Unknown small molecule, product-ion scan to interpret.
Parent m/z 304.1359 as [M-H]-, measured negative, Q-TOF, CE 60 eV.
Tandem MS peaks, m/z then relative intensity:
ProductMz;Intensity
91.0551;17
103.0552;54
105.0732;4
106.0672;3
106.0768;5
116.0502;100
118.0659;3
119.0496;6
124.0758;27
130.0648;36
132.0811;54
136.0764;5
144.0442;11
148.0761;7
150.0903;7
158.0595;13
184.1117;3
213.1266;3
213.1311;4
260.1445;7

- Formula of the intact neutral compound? C17H20FNO3
- List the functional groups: carboxylic acid, amide, benzene ring
- Compound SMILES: O=C(O)c1ccc2c(c1)CN(C(=O)C1CCCC(F)C1)CC2
